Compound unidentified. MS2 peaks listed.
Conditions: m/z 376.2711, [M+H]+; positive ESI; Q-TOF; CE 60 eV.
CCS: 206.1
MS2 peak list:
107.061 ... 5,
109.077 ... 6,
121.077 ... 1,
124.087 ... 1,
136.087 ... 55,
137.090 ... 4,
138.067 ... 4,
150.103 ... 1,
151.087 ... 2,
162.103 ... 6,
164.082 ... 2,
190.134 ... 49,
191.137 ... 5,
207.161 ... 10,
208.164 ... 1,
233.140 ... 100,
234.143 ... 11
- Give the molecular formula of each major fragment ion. 233.140 C12H17N4O+; 207.161 C11H19N4+; 190.134 C11H16N3+; 162.103 C9H12N3+; 136.087 C7H10N3+
- Give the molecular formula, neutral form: C20H33N5O2
- Compound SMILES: CC1(C)CC(NC(=O)NC2CCN(c3cc(C)nc(C)n3)CC2)C(C)(C)O1
